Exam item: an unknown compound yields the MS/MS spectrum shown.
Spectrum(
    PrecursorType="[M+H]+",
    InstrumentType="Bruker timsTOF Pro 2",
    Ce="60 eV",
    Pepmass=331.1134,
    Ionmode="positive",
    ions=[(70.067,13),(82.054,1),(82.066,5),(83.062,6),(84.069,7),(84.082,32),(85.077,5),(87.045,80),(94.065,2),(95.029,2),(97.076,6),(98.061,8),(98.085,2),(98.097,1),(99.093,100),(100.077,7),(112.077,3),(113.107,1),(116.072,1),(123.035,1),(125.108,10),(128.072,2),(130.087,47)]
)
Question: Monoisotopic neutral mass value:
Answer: 330.1050
Question: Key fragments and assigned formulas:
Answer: 130.087 C6H12NO2+, 99.093 C5H11N2+, 87.045 C4H7O2+, 84.082 C5H10N+, 70.067 C4H8N+
Question: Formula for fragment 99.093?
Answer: C5H11N2+
Question: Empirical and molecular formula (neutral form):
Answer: C14H19FN2O4S
Question: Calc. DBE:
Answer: 6
Question: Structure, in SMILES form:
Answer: O=C(O)CCCN1CCN(S(=O)(=O)c2ccccc2F)CC1
